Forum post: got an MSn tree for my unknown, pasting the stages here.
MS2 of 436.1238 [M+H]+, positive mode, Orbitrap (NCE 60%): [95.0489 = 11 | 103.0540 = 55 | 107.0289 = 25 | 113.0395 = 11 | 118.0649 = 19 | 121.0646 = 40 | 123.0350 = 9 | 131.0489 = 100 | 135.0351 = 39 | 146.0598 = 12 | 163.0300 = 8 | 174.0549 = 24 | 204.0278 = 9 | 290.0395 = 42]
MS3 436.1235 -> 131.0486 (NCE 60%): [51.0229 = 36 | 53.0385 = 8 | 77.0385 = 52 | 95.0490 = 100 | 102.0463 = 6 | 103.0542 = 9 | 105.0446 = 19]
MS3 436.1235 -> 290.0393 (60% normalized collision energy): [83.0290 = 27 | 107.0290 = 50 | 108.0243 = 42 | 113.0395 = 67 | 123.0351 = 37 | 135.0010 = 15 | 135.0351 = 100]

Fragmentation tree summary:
C22H19FN5O2S+ -(C13H12FN5OS)-> C9H7O+
Formula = C22H18FN5O2S
Smiles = NC(=O)c1cccc(CCNC(=O)c2nc(-c3cccs3)n(-c3cccc(F)c3)n2)c1
